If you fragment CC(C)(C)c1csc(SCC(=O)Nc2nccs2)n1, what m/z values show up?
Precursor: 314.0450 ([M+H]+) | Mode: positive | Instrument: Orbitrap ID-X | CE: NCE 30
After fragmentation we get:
m/z 101.0167, Int. 349 [C3H5N2S+]; m/z 141.0116, Int. 42 [C5H5N2OS+]; m/z 186.0405, Int. 353 [C8H12NS2+]; m/z 214.0355, Int. 1000 [C9H12NOS2+]
